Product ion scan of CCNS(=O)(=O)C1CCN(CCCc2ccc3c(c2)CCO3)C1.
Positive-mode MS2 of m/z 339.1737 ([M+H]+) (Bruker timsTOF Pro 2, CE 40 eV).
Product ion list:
large (over 30%): 84.081 [C5H10N+] / 133.065 [C9H9O+]
medium (5 to 30%): 161.097 [C11H13O+] / 105.071 [C8H9+]
small (up to 5%): 230.154 [C15H20NO+] / 339.175 [C17H27N2O3S+]
Collision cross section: 175.4
